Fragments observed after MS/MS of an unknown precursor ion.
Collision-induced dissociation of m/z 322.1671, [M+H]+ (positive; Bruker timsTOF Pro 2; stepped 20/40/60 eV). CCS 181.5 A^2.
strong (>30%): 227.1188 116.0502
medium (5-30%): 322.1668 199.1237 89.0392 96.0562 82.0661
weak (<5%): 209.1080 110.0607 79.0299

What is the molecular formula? C18H19N5O. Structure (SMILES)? N#Cc1cccc(CN2CCC(C(=O)Nc3ncccn3)CC2)c1.
